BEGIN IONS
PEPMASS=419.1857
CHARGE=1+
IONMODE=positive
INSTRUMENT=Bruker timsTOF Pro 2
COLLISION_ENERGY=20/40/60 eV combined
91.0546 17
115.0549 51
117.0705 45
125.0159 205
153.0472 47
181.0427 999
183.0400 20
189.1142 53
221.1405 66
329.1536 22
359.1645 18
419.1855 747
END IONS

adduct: [M+H]+
neutral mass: 418.1772
formula: C21H27ClN4O3
groups: amide, methoxy, benzene ring, piperidine, pyrazole, aryl chloride
smiles: CCCc1cc(C(=O)N2CCCC(c3n[nH]cc3NC(=O)COC)C2)ccc1Cl
name: N-{3-[1-(4-chloro-3-propylbenzoyl)piperidin-3-yl]-1H-pyrazol-4-yl}-2-methoxyacetamide
